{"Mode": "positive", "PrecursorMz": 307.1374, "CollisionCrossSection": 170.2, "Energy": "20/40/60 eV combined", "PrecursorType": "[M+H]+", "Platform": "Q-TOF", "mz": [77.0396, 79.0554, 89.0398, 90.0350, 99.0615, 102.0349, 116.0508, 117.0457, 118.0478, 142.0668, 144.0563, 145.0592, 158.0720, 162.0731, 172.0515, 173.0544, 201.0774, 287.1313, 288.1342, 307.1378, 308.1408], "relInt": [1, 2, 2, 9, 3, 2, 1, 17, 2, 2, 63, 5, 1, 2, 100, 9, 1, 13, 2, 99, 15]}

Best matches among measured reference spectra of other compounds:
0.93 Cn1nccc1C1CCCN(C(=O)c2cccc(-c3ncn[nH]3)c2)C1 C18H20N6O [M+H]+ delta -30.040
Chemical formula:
C15H16F2N4O
Rings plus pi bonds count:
9
Connectivity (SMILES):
CC1CN(C(=O)c2cccc(-c3ncn[nH]3)c2)CCC1(F)F
